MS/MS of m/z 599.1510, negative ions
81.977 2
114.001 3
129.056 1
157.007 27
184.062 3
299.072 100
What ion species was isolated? [2M-H]-
What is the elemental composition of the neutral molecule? C12H16N2O5S
Main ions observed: 184.062 C8H10NO4-; 157.007 C5H5N2O2S-; 114.001 C4H4NOS-
Detected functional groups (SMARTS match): carboxylic acid; amide; methoxy
Assigned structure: COc1cc(C(=O)NCC2(C(=O)O)CCOCC2)sn1
Compound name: 4-{[(3-methoxy-1,2-thiazol-5-yl)formamido]methyl}oxane-4-carboxylic acid
MS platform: Bruker timsTOF Pro 2
Energy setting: 60 eV
CCS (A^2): 220.7
